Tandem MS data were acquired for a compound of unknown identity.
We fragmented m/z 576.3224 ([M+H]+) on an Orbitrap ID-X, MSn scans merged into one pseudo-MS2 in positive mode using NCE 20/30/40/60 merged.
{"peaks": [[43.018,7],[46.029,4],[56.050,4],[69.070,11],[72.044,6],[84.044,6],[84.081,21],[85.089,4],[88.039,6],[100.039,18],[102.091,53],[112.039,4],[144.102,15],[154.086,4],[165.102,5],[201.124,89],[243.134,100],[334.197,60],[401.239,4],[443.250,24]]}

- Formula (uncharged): C25H45N5O10
- Proposed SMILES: CC(=O)N(O)CCCCCNC(=O)CCC(=O)N(O)CCCCCNC(=O)CCC(=O)N(O)CCCCC(=O)O
- What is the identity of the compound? MFO-1
